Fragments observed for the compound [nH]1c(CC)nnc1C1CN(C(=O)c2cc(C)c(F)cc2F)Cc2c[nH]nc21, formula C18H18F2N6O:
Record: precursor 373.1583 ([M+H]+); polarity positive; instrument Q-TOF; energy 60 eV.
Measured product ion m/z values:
[80.050,117],
[92.050,173] [C6H6N+],
[93.046,60],
[98.071,61] [C4H8N3+],
[101.020,69],
[105.045,174] [C6H5N2+],
[107.061,64] [C6H7N2+],
[118.053,67],
[119.061,162],
[120.057,117],
[127.036,529] [C7H5F2+],
[130.041,91],
[147.068,53],
[155.031,1000] [C8H5F2O+],
[159.080,161],
[174.103,107],
[175.099,358],
[185.083,143],
[190.109,57] [C9H12N5+],
[202.110,510]
CCS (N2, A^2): 184.2
